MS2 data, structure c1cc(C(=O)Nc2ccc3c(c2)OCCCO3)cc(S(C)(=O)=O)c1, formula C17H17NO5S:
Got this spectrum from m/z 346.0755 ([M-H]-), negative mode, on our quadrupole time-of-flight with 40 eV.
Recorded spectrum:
INTENSE (over 30%): 78.9861 [CH3O2S-], 134.0247 [C7H4NO2-], 155.0173 [C7H7O2S-], 190.0512 [C10H8NO3-], 289.0421 [C14H11NO4S-]
MODERATE (5 to 30%): 160.0409 [C9H6NO2-], 162.0557 [C9H8NO2-], 267.0905 [C16H13NO3-]
CCS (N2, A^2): 188.4
